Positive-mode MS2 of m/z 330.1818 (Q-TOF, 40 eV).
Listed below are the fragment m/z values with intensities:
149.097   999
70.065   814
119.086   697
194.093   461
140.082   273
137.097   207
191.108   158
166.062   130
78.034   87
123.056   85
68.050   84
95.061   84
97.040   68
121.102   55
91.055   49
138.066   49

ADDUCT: [M+H]+
NEUTRAL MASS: 329.1739
PRECURSOR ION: C18H24N3O3+
FRAGMENTS: 149.097 C10H13O+; 119.086 C9H11+; 70.065 C4H8N+
DIAGNOSTIC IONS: 70.065 = pyrrolinium (proline/pyrrolidine immonium)
FORMULA: C18H23N3O3
RDBE: 9
GROUPS: amide, benzene ring, pyrrolidine
SMILES: Cc1cc(C)c(C)c(OCCC(=O)N2CCCC2c2ncon2)c1
